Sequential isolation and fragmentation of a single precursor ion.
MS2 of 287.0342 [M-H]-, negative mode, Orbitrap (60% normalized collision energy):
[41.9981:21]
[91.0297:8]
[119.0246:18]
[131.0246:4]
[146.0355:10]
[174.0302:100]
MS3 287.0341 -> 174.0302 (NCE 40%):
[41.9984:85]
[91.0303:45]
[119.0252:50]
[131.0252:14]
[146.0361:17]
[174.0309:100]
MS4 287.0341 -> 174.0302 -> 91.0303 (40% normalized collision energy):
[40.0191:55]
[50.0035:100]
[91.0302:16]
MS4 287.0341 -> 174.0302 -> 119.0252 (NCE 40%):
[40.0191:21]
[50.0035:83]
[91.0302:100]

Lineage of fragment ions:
C13H8ClN4O2- -(C5H4ClN)-> C8H4N3O2- -(C3HNO2)-> C5H3N2-
C13H8ClN4O2- -(C5H4ClN)-> C8H4N3O2- -(C2HNO)-> C6H3N2O-
1. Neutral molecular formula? C13H9ClN4O2
2. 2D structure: O=C(Nc1ccc2[nH]c(=O)[nH]c2c1)c1ccncc1Cl
